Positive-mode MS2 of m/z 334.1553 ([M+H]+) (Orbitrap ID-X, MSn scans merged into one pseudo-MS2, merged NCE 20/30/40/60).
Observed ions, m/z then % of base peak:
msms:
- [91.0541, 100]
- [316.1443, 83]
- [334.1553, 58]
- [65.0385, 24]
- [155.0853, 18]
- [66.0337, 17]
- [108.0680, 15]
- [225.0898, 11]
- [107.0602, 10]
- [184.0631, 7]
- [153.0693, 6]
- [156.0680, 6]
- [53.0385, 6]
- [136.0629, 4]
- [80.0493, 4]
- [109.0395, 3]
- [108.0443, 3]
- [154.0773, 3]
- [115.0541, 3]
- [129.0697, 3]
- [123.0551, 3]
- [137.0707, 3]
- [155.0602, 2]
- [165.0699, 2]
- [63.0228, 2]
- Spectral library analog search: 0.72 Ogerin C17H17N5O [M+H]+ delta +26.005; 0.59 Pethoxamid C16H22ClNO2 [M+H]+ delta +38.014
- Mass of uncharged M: 333.1477
- Formulas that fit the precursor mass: C13H24F4NO2P (-0.2 ppm), C9H24FN5O5S (-0.6 ppm), C20H19N3O2 (+0.9 ppm), C11H25ClFN3O5 (+4.0 ppm), C10H20FN9OS (-4.6 ppm); 25 CHNOPSFCl formulas within 5 ppm
- Elemental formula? C20H19N3O2
- What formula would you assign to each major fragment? 316.1443 C20H18N3O+; 91.0541 C7H7+; 65.0385 C5H5+
- Compound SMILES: Cc1ncnc(C(=O)Nc2ccc(OCc3ccccc3)cc2)c1C
